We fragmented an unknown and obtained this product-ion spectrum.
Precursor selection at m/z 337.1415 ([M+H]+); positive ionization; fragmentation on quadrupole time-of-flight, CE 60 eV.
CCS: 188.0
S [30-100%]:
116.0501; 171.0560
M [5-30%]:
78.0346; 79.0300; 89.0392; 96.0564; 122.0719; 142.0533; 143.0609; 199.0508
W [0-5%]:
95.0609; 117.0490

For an [M+H]+ ion, the uncharged species has mass 337.1415 - 1.0073 = 336.1342 Da.
Formula: C17H16N6O2, +2.2 ppm, RDBE 13 (one of 67 candidates at 10 ppm).
The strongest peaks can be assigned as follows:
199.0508 C11H7N2O2+, loss of C6H10N4
171.0560 C10H7N2O+, loss of C7H10N4O
143.0609 C9H7N2+, loss of C8H10N4O2
142.0533 C9H6N2+, loss of C8H11N4O2
122.0719 C6H8N3+, loss of C11H9N3O2
116.0501 C8H6N+, loss of C9H11N5O2
89.0392 C7H5+, loss of C10H12N6O2
Putative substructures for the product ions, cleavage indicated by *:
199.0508 *C(=O)c1cccc(Oc2cnccn2)c1
171.0560 *c1cccc(Oc2cnccn2)c1
122.0719 *C1CCc2ncnn2C1
Formula C17H16N6O2 - structure O=C(NC1CCc2ncnn2C1)c1cccc(Oc2cnccn2)c1.
Heads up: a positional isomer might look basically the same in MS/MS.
